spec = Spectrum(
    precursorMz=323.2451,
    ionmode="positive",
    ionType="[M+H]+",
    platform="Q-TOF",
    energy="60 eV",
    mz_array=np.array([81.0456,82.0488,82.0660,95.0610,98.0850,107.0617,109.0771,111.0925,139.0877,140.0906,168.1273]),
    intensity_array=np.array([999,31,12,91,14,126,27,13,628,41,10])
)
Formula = C17H30N4O2
Smiles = COCCn1cc(CN2CCN(C3CCOCC3)CC2C)cn1
